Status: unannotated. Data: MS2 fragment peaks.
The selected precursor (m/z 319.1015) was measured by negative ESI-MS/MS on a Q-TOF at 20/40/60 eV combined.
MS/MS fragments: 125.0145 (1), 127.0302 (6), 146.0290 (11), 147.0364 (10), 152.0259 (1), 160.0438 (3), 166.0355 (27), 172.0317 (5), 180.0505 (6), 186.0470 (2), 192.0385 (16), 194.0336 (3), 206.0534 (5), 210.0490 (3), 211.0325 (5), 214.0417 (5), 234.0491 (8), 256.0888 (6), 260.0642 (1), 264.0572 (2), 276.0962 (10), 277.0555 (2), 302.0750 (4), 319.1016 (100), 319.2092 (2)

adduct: [M-H]-
neutral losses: CHNO (isocyanic acid) to 276.0962
formula: C15H14F2N4O2
rdbe: 10
name: 2-[2-(difluoromethyl)-1H-1,3-benzodiazole-5-carbonyl]-2-azabicyclo[2.1.1]hexane-1-carboxamide
smiles: O=C(c1ccc2[nH]c(C(F)F)nc2c1)N1CC2CC1(C(N)=O)C2
